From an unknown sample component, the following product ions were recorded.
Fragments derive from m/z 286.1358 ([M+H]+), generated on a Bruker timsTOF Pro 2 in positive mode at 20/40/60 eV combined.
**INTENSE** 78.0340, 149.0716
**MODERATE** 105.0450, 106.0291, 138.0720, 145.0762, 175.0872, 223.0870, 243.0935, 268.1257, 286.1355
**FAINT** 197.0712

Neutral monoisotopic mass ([M+H]+): 286.1358 - 1.0073 = 285.1285 Da
Filtering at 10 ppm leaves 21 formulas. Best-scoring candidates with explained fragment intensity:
C13H17F2N3O2 -1.3 ppm, 96%
C8H18ClF2N7 +1.7 ppm, 58%
C16H16FN3O +2.7 ppm, 100%
C11H19N5O2S +9.0 ppm, 86%
C13H20FN3OS -9.1 ppm, 86%
Taking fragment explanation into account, C16H16FN3O ranks highest (+2.7 ppm; RDBE 10).
Fragment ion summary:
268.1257 C16H15FN3+, loss of water (H2O)
243.0935 C14H12FN2O+, loss of C2H5N
175.0872 C10H11N2O+, loss of C6H6FN
149.0716 C8H9N2O+, loss of C8H8FN
145.0762 C9H9N2+, loss of C7H8FNO
138.0720 C8H9FN+, loss of C8H8N2O
106.0291 C6H4NO+, loss of C10H13FN2
105.0450 C6H5N2+, loss of C10H12FNO
78.0340 C5H4N+, loss of C11H13FN2O
Parts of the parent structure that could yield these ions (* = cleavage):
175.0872 *CCN(CC*)C(=O)c1ccccn1
106.0291 *C(=O)c1ccccn1
78.0340 *c1ccccn1
Formula C16H16FN3O - structure O=C(c1ccccn1)N1CCN(c2ccccc2F)CC1.
